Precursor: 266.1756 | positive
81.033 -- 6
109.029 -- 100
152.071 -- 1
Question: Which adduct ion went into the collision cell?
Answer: [M+H]+
Question: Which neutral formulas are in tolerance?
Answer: C8H23N7OS (-0.6 ppm), C15H23NO3 (+2.0 ppm), C13H25F2NS (+2.8 ppm), C9H24N5O2P (+5.9 ppm); 8 CHNOPSFCl formulas within 10 ppm
Question: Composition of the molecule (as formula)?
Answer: C15H23NO3
Question: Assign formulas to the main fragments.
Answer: 109.029 C6H5O2+; 81.033 C5H5O+
Question: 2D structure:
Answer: COCCN(C(=O)c1occc1C)C1CCC(C)C1
Question: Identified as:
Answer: N-(2-methoxyethyl)-3-methyl-N-(3-methylcyclopentyl)furan-2-carboxamide
Question: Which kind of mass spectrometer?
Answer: Bruker timsTOF Pro 2
Question: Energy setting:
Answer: 60 eV
Question: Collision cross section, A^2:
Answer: 160.7
